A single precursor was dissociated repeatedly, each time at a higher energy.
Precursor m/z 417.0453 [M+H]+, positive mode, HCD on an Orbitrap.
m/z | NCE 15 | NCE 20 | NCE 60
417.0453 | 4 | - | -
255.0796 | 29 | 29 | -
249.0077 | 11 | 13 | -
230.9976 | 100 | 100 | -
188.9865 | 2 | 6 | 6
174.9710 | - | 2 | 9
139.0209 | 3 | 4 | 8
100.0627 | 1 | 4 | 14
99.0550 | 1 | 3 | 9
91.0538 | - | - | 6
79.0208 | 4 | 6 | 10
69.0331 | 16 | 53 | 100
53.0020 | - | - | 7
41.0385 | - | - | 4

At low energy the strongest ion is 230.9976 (C10H9Cl2O2+), but at high energy 69.0331 (C4H5O+) outgrows it.
fragments: 255.0796 C11H15N2O3S+, 230.9976 C10H9Cl2O2+, 100.0627 C4H8N2O+, 69.0331 C4H5O+
formula: C17H18Cl2N2O4S
smiles: Cc1ccc(S(=O)(=O)NNC(=O)CCCOc2ccc(Cl)cc2Cl)cc1
